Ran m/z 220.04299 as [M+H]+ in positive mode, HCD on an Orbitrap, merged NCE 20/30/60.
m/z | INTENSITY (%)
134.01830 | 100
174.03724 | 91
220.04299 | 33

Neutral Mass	219.0354
Formula	C11H9NO2S
Smiles	O=C(O)Cc1nc(-c2ccccc2)cs1
